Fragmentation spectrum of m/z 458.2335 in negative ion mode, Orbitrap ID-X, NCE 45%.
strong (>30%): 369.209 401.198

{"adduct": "[M-H]-", "formula": "C29H33NO4", "class": "Benzene and substituted derivatives / Terphenyls", "smiles": "CC(C)(C)c1cc(-c2cc(-c3ccc(C(=O)O)cc3)ccc2OCCO)ccc1N1CCCC1", "name": "Trifarotene"}
